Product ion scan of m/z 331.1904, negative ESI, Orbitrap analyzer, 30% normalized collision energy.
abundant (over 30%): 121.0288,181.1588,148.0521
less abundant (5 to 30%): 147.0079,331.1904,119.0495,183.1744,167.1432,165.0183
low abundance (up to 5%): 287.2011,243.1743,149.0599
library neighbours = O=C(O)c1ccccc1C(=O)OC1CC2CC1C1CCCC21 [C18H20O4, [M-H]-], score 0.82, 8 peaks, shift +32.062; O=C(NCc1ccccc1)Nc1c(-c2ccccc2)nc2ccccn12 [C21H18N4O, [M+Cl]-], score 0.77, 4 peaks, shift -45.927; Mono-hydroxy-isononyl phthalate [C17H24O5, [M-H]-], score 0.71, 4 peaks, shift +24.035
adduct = [M-H]-
candidate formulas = C20H28O4 (-3.3 ppm), C18H27F3O2 (+4.1 ppm), C16H24N6O2 (+4.8 ppm); 12 CHNOPSFCl formulas within 5 ppm
formula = C20H28O4
groups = carboxylic acid; ester; benzene ring
smiles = CCCCC1CCC(C(C)OC(=O)c2ccccc2C(=O)O)CC1
